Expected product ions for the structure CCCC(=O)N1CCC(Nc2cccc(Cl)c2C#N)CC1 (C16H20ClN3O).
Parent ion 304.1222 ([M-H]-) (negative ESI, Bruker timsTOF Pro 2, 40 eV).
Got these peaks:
234.0808:999[C12H13ClN3-] 205.0535:28[C11H10ClN2-] 177.0222:641[C9H6ClN2-] 151.0064:763[C7H4ClN2-] 150.0109:124[C8H5ClN-] 126.0109:39[C6H5ClN-] 115.0293:90[C7H3N2-] 86.0612:38[C4H8NO-]
CCS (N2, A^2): 176.8
